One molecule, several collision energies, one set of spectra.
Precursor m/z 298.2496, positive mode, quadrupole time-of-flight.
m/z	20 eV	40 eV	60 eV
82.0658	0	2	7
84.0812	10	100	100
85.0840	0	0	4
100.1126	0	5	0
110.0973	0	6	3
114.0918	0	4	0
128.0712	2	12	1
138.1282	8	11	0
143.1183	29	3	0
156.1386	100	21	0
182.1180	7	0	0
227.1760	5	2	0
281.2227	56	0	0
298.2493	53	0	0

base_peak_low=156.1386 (C9H18NO+); base_peak_high=84.0812 (C5H10N+)
Which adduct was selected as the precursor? [M+H]+. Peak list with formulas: 281.2227 C16H29N2O2+; 156.1386 C9H18NO+; 143.1183 C7H15N2O+; 138.1282 C9H16N+; 128.0712 C6H10NO2+; 84.0812 C5H10N+. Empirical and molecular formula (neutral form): C16H31N3O2. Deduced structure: CCC(N)(CC)CNC(=O)N1CCCC(OC2CCC2)C1. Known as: N-(2-amino-2-ethylbutyl)-3-cyclobutoxypiperidine-1-carboxamide.
